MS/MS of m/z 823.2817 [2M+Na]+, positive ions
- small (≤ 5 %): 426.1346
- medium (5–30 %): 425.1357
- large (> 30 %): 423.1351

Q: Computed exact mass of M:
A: 400.1457
Q: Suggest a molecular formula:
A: C21H24N2O4S
Q: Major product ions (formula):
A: 423.1351 C21H24N2NaO4S+
Q: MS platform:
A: Bruker timsTOF Pro 2
Q: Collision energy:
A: 20 eV
Q: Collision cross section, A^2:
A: 272.7
